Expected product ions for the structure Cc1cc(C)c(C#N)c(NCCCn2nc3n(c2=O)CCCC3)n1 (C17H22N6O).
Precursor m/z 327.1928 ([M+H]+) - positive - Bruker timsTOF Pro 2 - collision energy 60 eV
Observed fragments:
peak 152.083 I=999 "C7H10N3O+"
peak 82.065 I=507
peak 160.087 I=168 "C9H10N3+"
peak 180.114 I=59 "C9H14N3O+"
peak 131.061 I=48 "C8H7N2+"
peak 140.082 I=36 "C6H10N3O+"
peak 82.029 I=25
peak 104.050 I=22 "C7H6N+"
peak 80.050 I=21
peak 133.076 I=21 "C8H9N2+"
Collision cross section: 181.3
